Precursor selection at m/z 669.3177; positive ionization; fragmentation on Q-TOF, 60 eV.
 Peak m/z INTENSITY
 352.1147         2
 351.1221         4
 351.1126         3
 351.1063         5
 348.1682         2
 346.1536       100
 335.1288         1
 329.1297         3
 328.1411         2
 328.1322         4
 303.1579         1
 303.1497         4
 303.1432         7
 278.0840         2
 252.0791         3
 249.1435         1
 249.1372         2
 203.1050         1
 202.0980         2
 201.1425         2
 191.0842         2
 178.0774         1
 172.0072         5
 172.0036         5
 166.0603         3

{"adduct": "[2M+Na]+", "formula": "C19H21N3O2", "precursor_ion": "C38H42N6NaO4+", "fragments": "346.1536 C19H21N3NaO2+", "groups": "amide; urea; benzene ring", "smiles": "CC(NC(N)=O)C(=O)N1CC=C(c2cccc3ccccc23)CC1", "name": "{1-[4-(naphthalen-1-yl)-1,2,3,6-tetrahydropyridin-1-yl]-1-oxopropan-2-yl}urea"}
